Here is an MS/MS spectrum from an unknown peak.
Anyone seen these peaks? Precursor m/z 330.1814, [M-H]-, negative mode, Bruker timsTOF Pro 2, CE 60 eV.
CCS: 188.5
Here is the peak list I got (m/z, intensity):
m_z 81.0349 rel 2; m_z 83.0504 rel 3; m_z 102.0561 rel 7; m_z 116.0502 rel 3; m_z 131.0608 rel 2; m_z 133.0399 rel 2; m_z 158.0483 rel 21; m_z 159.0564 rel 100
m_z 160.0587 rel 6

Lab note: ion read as [M-H]-, so M = 330.1814 + 1.0073 = 331.1887 Da.
10 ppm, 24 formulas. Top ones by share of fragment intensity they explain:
C14H29F3NO2P -0.4 ppm, 96%
C18H25N3O3 -2.8 ppm, 96%
C14H21N9O +5.3 ppm, 96%
C16H30NO4P -7.8 ppm, 93%
C17H30ClNO3 -8.3 ppm, 77%
Tie-break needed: C18H25N3O3 = C14H21N9O on fragment coverage. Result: C18H25N3O3 (-2.8 ppm, RDBE 8).
MS2 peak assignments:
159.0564 C9H7N2O-, loss of C9H17NO2
158.0483 C9H6N2O-, loss of C9H18NO2
102.0561 C4H8NO2-, loss of C14H16N2O
83.0504 C5H7O-, loss of C13H17N3O2
Rough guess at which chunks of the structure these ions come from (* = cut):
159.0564 *C(C)c1ccc2[nH]c(=O)[nH]c2c1
102.0561 *NC(=O)C(CC)O*
83.0504 *OC1CCCC1
We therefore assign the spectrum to CCC(OC1CCCC1)C(=O)NC(C)c1ccc2[nH]c(=O)[nH]c2c1, a compound of formula C18H25N3O3.
